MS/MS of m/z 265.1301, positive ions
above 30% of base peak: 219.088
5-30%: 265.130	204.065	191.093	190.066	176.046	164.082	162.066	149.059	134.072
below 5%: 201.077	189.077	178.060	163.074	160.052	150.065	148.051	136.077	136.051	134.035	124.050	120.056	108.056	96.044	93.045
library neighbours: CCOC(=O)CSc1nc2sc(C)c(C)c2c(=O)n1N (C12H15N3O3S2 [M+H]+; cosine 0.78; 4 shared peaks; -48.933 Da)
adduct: [M+H]+
formula: C12H16N4O3
fragments: 219.088 C10H11N4O2+; 191.093 C9H11N4O+; 134.072 C7H8N3+
smiles: Cc1noc(C2C(C)OCCN2Cc2ccon2)n1
instrument: Bruker timsTOF Pro 2
collision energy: stepped 20/40/60 eV
ccs: 158.7
